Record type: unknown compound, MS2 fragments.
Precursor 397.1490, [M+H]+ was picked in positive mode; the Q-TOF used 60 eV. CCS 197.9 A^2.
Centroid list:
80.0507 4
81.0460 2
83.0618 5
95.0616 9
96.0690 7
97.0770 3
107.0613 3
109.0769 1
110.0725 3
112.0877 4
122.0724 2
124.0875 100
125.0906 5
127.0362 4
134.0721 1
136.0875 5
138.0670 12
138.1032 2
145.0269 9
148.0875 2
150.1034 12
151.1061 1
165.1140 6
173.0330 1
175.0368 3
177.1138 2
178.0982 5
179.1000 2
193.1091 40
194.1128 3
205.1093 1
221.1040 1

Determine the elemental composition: C18H19F3N4O3
Putative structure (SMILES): Cc1cc(N2CCC(NC(=O)COc3ccc(C(F)(F)F)cc3)C2=O)n(C)n1
